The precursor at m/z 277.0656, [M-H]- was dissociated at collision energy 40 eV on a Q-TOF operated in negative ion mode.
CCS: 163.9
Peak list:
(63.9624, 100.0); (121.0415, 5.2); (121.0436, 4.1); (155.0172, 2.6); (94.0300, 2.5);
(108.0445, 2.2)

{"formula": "C13H14N2O3S", "groups": "sulfonamide, benzene ring, pyridine", "smiles": "O=S(=O)(Cc1ccccc1)NCc1ccnc(O)c1"}
